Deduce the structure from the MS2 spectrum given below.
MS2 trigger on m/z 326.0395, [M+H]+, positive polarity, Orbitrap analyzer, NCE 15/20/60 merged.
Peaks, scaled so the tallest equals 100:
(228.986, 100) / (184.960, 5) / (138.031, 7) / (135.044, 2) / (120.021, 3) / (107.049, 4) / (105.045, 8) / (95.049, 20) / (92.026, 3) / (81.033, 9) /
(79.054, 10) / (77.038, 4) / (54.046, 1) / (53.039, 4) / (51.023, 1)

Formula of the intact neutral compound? C14H16BrNO3
Structure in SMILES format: COc1cc(CNCc2ccco2)cc(Br)c1OC
